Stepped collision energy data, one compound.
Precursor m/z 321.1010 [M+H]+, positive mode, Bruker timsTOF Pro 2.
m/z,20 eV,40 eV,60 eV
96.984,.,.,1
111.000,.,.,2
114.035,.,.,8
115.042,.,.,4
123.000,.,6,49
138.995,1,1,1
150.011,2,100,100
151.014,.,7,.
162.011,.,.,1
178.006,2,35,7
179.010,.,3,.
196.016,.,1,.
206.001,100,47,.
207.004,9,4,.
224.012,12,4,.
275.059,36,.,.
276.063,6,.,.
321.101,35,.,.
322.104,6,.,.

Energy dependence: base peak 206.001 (C10H5ClNO2+) at low CE -> 150.011 (C8H5ClN+) at high CE.
Which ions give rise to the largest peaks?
275.059 C14H12ClN2O2+, 206.001 C10H5ClNO2+, 178.006 C9H5ClNO+, 150.011 C8H5ClN+
Which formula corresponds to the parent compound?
C16H17ClN2O3
Propose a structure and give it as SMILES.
CC1(OCC)CN(C(=O)c2coc(-c3ccccc3Cl)n2)C1
